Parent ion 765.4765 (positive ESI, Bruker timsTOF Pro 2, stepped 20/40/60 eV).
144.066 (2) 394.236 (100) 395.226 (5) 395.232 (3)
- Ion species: [2M+Na]+
- Neutral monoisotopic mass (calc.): 371.2434
- Formula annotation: C19H29N7O
- Detected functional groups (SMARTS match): amide; secondary amine; pyrrolidine; imidazole; pyrimidine
- Annotation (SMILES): Cc1nc(C(=O)N(C)C)nc(N2CCC(NC(C)c3nccn3C)C2)c1C
